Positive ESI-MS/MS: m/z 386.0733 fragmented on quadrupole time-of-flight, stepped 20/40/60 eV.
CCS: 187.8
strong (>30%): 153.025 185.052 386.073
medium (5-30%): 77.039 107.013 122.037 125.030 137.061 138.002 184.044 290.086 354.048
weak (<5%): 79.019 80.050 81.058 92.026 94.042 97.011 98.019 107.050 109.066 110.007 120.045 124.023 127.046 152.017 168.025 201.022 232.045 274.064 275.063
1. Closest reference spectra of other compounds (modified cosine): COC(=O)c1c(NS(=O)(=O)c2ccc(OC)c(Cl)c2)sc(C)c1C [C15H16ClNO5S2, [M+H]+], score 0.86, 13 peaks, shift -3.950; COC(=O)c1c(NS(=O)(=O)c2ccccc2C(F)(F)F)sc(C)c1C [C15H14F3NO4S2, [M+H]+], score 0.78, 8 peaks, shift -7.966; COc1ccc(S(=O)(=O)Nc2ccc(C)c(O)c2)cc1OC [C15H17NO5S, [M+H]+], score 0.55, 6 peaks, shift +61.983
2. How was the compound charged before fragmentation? [M+H]+
3. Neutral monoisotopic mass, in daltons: 385.0654
4. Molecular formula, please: C16H19NO6S2
5. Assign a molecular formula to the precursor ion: C16H20NO6S2+
6. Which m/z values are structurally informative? 77.039 = phenyl
7. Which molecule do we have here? methyl 2-(3,5-dimethoxybenzenesulfonamido)-4,5-dimethylthiophene-3-carboxylate
8. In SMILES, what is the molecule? COC(=O)c1c(NS(=O)(=O)c2cc(OC)cc(OC)c2)sc(C)c1C
